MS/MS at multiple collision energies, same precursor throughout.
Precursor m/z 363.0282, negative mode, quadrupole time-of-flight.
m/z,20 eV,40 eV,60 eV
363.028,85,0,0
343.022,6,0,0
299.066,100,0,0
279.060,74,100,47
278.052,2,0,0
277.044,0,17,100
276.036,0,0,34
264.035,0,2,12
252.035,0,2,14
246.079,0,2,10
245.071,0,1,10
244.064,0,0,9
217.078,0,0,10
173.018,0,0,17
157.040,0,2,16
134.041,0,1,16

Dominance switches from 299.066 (C16H12FN2OS-) to 277.044 (C16H9N2OS-) across the collision energy range.
How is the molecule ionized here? [M-H]-. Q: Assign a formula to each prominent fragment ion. 299.066 C16H12FN2OS-; 279.060 C16H11N2OS-; 277.044 C16H9N2OS-; 173.018 C9H5N2S-. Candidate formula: C16H13FN2O3S2. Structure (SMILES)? O=c1[nH]c(Cc2ccccc2F)nc2sc3c(c12)CCS(=O)(=O)C3.
